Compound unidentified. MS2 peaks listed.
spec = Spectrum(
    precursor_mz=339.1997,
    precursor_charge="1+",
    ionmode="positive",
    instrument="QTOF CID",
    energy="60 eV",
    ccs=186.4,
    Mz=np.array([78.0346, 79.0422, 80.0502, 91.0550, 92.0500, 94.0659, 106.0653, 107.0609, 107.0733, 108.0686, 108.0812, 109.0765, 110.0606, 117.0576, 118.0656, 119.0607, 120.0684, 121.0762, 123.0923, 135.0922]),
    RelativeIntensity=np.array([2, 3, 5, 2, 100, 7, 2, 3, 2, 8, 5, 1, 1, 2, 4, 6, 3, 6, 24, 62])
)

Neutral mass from [M+H]+: 339.1997 - 1.0073 = 338.1924 Da.
Accurate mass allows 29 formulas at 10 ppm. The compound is C17H24F2N4O (+1.8 ppm, 7 rings plus double bonds).
Fragment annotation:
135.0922 C8H11N2+, loss of C9H14F2N2O
121.0762 C7H9N2+, loss of C10H16F2N2O
119.0607 C7H7N2+, loss of C10H18F2N2O
108.0686 C6H8N2+, loss of C11H17F2N2O
92.0500 C6H6N+, loss of C11H19F2N3O
Rough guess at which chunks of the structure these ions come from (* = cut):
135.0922 *Cc1cccnc1N(C)C
121.0762 *c1cccnc1N(C)C
119.0607 *c1cccnc1N(C)C
92.0500 *Cc1cccnc1*
The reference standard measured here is 3-{1,1-difluorospiro[2.5]octan-6-yl}-1-{[2-(dimethylamino)pyridin-3-yl]methyl}urea, C17H24F2N4O, N(Cc1cccnc1N(C)C)C(=O)NC1CCC2(CC1)CC2(F)F.
